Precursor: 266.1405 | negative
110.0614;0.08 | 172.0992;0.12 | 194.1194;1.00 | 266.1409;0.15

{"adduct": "[M-H]-", "neutral_mass": "267.1471", "candidate_formulas": "C7H21N7O2S (+0.1 ppm), C14H21NO4 (+2.7 ppm), C9H22ClN5O2 (+5.9 ppm), C12H18FN5O (-6.6 ppm); 13 CHNOPSFCl formulas within 10 ppm", "formula": "C14H21NO4", "precursor_ion": "C14H20NO4-", "fragments": "194.1194 C11H16NO2-; 172.0992 C8H14NO3-; 110.0614 C6H8NO-", "rdbe": "5", "smiles": "O=C(O)CCN(CC1CCCO1)C(=O)C1CC=CC1", "instrument": "Bruker timsTOF Pro 2", "collision_energy": "20/40/60 eV combined", "ccs": "168.4"}
